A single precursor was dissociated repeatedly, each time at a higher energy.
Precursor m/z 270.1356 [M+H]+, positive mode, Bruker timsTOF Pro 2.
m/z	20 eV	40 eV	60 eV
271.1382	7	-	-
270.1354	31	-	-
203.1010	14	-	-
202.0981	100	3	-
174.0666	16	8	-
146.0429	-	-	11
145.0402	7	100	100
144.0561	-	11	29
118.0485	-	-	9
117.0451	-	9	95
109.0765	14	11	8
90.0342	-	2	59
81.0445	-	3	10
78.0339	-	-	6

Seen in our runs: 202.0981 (C11H12N3O+) tops the low-energy scan, 145.0402 (C8H5N2O+) tops the high-energy scan.
{"fragments": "202.0981 C11H12N3O+, 174.0666 C9H8N3O+, 145.0402 C8H5N2O+, 144.0561 C8H6N3+, 117.0451 C7H5N2+, 109.0765 C6H9N2+, 90.0342 C6H4N+", "formula": "C14H15N5O", "smiles": "O=C(NCCCn1cccn1)c1cn2ccccc2n1", "name": "N-[3-(1H-pyrazol-1-yl)propyl]imidazo[1,2-a]pyridine-2-carboxamide"}
